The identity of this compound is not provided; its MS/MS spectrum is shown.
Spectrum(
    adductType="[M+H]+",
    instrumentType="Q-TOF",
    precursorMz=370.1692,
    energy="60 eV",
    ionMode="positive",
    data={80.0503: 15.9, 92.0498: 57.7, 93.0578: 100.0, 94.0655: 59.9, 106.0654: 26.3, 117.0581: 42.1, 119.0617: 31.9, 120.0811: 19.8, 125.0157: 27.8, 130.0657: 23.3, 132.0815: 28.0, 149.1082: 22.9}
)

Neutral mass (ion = [M+H]+): 370.1692 - 1.0073 = 369.1619 Da.
Taking C21H24ClN3O from the 60 candidates at 10 ppm (+3.1 ppm error, RDBE 11).
Major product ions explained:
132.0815 C9H10N+, loss of C12H15ClN2O
117.0581 C8H7N+, loss of C13H18ClN2O
94.0655 C6H8N+, loss of C15H17ClN2O
93.0578 C6H7N+, loss of C15H18ClN2O
92.0498 C6H6N+, loss of C15H19ClN2O
The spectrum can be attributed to 3-{[1-(4-chlorophenyl)cyclobutyl]methyl}-1-cyclopropyl-1-[(pyridin-3-yl)methyl]urea, C21H24ClN3O, O=C(NCC1(c2ccc(Cl)cc2)CCC1)N(Cc1cccnc1)C1CC1.
